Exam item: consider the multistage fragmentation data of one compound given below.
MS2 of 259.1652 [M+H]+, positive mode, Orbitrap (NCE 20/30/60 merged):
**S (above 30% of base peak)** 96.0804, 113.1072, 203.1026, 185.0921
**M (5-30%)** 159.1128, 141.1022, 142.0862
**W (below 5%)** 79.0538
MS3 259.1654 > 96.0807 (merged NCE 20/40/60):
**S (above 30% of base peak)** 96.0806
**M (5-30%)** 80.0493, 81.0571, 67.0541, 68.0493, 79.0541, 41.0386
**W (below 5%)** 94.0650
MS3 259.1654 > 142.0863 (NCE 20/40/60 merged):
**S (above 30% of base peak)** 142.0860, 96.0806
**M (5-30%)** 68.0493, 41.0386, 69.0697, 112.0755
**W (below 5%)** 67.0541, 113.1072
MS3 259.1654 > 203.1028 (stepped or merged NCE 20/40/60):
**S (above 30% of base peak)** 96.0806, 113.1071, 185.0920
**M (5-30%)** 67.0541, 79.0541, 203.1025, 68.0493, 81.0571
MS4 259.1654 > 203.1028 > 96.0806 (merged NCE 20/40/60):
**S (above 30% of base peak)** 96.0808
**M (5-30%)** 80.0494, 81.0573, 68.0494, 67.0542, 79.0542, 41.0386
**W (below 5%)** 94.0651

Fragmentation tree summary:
C12H23N2O4+ -(C6H13NO4)-> C6H10N+
C12H23N2O4+ -(C5H11NO2)-> C7H12NO2+
C12H23N2O4+ -(C4H8)-> C8H15N2O4+ -(C2H5NO4)-> C6H10N+
1. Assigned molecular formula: C12H22N2O4
2. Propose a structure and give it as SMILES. CC(C)(C)OC(=O)N1CCC(C(N)C(=O)O)CC1
